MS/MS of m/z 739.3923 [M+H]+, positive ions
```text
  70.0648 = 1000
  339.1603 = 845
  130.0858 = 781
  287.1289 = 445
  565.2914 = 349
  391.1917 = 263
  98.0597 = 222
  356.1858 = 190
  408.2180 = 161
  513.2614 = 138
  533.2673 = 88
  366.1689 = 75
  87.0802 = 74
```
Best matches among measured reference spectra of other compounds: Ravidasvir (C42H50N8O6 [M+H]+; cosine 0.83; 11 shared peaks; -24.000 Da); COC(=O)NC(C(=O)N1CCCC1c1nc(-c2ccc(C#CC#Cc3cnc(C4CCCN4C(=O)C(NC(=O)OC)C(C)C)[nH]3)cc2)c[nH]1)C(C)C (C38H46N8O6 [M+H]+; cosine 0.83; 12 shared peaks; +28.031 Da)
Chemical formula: C40H50N8O6
Into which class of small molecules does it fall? Carboxylic acids and derivatives / Amino acids, peptides, and analogues
Structure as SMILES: COC(=O)NC(C(=O)N1CCCC1c1ncc(-c2ccc(-c3ccc(-c4cnc(C5CCCN5C(=O)C(NC(=O)OC)C(C)C)[nH]4)cc3)cc2)[nH]1)C(C)C
Give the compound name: Daclatasvir
Which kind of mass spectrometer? Orbitrap ID-X
Collision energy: NCE 45
